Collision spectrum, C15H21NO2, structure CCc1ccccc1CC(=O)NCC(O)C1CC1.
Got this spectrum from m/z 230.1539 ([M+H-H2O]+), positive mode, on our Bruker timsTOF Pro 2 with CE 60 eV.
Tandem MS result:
77.040:38 91.055:100 93.071:7 103.055:29 104.063:24 115.055:26 117.071:35 119.086:16
